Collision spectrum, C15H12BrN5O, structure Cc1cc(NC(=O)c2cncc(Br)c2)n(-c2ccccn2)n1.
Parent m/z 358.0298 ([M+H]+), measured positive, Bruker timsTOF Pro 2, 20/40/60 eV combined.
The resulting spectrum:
(155.9448, 999)
(183.9398, 604)
(262.9929, 595)
(358.0301, 448)
(76.0183, 197)
CCS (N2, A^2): 175.8
